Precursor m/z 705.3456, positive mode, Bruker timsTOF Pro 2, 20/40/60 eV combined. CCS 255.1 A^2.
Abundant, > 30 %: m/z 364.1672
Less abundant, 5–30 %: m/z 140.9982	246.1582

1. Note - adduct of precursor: [2M+Na]+
2. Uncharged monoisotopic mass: 341.1773
3. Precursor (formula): C32H54N6NaO6S2+
4. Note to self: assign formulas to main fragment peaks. 246.1582 C12H21N3NaO+; 140.9982 C4H6NaO2S+
5. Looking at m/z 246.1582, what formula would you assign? C12H21N3NaO+
6. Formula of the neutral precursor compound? C16H27N3O3S
7. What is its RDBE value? 5
8. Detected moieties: amide, sulfone, pyrazole
9. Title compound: N-[3-tert-butyl-1-(1,1-dioxo-1lambda6-thiolan-3-yl)-1H-pyrazol-5-yl]-3-methylbutanamide
10. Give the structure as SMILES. CC(C)CC(=O)Nc1cc(C(C)(C)C)nn1C1CCS(=O)(=O)C1
